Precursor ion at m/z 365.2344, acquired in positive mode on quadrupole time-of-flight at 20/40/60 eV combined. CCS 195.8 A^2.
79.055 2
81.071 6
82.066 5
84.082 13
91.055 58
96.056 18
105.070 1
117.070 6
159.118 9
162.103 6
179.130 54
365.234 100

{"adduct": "[M+H]+", "formula": "C22H28N4O", "fragments": "179.130 C9H15N4+, 162.103 C9H12N3+, 159.118 C12H15+, 117.070 C9H9+, 96.056 C4H6N3+, 91.055 C7H7+, 84.082 C5H10N+, 81.071 C6H9+", "smiles": "C(=O)(C1CCC(c2ccccc2)CC1)N1CCC(Nc2cccnn2)CC1"}
